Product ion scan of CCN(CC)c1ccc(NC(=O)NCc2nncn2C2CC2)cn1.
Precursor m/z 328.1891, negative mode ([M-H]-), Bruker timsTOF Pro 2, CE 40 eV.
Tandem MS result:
[120.056,433] "C6H6N3-"; [120.061,137]; [135.081,1000]; [164.120,156] "C9H14N3-"
